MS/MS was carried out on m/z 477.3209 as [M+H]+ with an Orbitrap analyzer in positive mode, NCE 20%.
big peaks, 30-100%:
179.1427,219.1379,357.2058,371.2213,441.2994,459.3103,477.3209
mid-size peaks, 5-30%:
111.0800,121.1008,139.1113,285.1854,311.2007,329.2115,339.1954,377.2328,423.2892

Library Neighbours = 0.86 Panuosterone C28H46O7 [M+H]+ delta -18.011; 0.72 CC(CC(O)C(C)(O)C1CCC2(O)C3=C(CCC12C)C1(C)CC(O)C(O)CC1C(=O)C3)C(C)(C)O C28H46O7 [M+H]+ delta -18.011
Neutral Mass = 476.3138
Formula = C28H44O6
Fragments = 459.3103 C28H43O5+, 357.2058 C22H29O4+, 219.1379 C14H19O2+
Rdbe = 7
Groups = ketone, alcohol, steroid-type tetracycle
Smiles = C=C(CC(O)C(C)(O)C1CCC2(O)C3=CC(=O)C4CC(O)C(O)CC4(C)C3CCC12C)C(C)C
Name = Ergosta-7,24(28)-dien-6-one, 2,3,14,20,22-pentahydroxy-, (2beta,3beta,5beta,22R)-
